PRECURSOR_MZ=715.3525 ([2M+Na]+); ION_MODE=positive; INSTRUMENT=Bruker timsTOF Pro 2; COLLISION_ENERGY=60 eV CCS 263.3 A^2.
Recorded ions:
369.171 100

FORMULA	C18H23FN4O2
RDBE	9
